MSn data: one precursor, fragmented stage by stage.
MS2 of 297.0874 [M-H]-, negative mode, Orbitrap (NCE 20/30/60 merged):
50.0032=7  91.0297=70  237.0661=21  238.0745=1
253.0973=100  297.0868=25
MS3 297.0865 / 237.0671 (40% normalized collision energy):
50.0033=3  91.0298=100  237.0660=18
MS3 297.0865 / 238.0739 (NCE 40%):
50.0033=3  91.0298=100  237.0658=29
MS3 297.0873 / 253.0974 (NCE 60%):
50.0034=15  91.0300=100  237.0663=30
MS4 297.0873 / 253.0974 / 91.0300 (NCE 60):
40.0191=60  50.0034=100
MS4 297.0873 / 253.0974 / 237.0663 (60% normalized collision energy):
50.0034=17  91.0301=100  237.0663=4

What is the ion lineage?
C16H13N2O4-, minus C2H4O2 gives C14H9N2O2-
C16H13N2O4-, minus C2H3O2 gives C14H10N2O2-
C16H13N2O4-, minus CO2 gives C15H13N2O2-, minus CH4 gives C14H9N2O2-
FORMULA: C16H14N2O4
CLASS: Organoheterocyclic compounds > Benzopyrans > 1-benzopyrans
SMILES: CC(C)c1ccc2oc3nc(N)c(C(=O)O)cc3c(=O)c2c1
NAME: amlexanox
